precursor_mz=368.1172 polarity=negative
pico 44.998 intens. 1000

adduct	[M+Cl]-
candidate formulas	C20H19N3O2 (+0.2 ppm), C12H23N5O4S (+2.2 ppm), C14H25Cl2N5 (-2.7 ppm); 23 CHNOPSFCl formulas within 5 ppm
formula	C20H19N3O2
smiles	O=C(Nc1cnn(Cc2ccccc2)c1)C1CCOc2ccccc21
instrument	Orbitrap ID-X
collision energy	NCE 15/20/60 merged
